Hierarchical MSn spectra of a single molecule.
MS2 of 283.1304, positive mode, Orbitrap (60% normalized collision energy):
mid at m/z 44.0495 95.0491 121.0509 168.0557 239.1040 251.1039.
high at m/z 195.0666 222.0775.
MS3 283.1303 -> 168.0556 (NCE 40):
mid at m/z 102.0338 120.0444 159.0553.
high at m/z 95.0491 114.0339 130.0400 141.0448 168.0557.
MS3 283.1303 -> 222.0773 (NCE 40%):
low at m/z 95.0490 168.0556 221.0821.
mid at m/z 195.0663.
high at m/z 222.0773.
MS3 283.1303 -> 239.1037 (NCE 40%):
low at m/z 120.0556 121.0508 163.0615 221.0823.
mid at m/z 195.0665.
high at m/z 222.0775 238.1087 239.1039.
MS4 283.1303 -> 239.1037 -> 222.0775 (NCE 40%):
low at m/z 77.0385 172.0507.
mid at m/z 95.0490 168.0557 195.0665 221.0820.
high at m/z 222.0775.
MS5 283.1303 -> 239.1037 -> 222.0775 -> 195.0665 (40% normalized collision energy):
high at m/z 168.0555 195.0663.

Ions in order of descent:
C14H15N6O+ -(C2H7NO)-> C12H8N5+
C14H15N6O+ -(C2H4O)-> C12H11N6+ -(H3N)-> C12H8N5+ -(CHN)-> C11H7N4+
Question: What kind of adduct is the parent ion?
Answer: [M+H]+
Question: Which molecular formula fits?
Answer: C14H14N6O
Question: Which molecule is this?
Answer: 2-{[2-(phenylamino)pteridin-4-yl]amino}ethan-1-ol
Question: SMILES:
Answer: OCCNc1nc(Nc2ccccc2)nc2nccnc12
